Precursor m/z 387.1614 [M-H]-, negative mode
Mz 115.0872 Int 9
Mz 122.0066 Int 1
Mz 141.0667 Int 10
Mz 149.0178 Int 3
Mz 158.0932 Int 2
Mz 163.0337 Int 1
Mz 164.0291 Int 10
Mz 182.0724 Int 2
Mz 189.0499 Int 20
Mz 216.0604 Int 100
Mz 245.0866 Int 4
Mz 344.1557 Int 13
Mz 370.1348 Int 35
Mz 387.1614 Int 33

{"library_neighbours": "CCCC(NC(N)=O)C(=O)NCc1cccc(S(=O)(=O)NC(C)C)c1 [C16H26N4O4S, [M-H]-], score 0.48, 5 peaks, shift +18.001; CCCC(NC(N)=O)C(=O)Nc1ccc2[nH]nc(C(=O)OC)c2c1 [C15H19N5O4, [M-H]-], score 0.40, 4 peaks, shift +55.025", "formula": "C18H24N6O2S", "precursor_ion": "C18H23N6O2S-", "fragments": "370.1348 C18H20N5O2S-; 216.0604 C11H10N3S-; 189.0499 C10H9N2S-", "groups": "amide, urea, piperidine, pyrrolidine, thiophene, pyrimidine", "smiles": "CCCC(NC(N)=O)C(=O)N1CC2C(C1)C2Nc1ncnc2scc(C)c12", "instrument": "Bruker timsTOF Pro 2", "collision_energy": "stepped 20/40/60 eV", "ccs": "196.2"}
